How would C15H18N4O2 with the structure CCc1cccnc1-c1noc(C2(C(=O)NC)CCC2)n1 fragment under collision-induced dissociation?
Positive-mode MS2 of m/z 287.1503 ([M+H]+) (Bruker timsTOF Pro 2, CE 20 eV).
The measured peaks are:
**tall, 30-100%** 148.0877 [C8H10N3+]	174.0669 [C9H8N3O+]	287.1515 [C15H19N4O2+]
**medium, 5-30%** 112.0766 [C6H10NO+]	228.0775 [C12H10N3O2+]
**short, 0-5%** 131.0612	140.0718	256.1090 [C14H14N3O2+]
